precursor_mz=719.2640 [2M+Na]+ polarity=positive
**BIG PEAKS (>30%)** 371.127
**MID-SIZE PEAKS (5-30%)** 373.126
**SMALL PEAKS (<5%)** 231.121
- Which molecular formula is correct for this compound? C15H20N6O2S
- Precursor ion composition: C30H40N12NaO4S2+
- Instrument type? Bruker timsTOF Pro 2
- Which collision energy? 40 eV
- CCS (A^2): 256.2
